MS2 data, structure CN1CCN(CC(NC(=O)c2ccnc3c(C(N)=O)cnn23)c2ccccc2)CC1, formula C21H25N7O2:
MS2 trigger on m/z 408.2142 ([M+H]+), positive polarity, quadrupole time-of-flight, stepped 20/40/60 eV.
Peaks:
# 30-100%
408.215
# 5-30%
103.055, 105.070, 113.108, 203.155, 273.078, 291.089, 308.115
CCS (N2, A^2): 204.2
